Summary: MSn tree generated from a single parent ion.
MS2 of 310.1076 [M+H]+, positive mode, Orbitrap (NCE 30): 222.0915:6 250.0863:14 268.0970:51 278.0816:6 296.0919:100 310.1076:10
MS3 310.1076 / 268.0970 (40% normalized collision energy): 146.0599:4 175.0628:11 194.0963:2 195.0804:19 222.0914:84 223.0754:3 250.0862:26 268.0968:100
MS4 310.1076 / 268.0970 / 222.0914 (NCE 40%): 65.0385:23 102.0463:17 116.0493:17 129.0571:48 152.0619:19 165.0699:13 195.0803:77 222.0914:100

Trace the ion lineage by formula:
C18H16NO4+, minus C2H2O gives C16H14NO3+, minus CH2O2 gives C15H12NO+
{"formula": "C18H15NO4", "smiles": "COC(=O)c1nc(C)c2cc(Oc3ccccc3)ccc2c1O"}
